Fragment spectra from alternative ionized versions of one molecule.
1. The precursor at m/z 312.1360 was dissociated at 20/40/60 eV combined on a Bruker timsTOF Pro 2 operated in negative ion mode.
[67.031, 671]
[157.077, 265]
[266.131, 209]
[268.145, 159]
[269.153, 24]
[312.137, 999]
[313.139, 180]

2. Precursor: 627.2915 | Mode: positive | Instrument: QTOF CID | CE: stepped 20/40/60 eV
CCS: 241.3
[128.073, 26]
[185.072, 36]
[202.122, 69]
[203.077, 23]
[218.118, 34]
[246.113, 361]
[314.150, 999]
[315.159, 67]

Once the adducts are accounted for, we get 313.1433 from 312.1360 as [M-H]-, 313.1421 from 627.2915 as [2M+H]+.
Formula: C17H19N3O3
Fragments: from the [M-H]- precursor, 268.145 C16H18N3O-, 266.131 C16H16N3O-, 157.077 C10H9N2-, 67.031 C3H3N2-
Smiles: O=C(O)C1CCCCN1C(=O)c1ccc(Cn2ccnc2)cc1
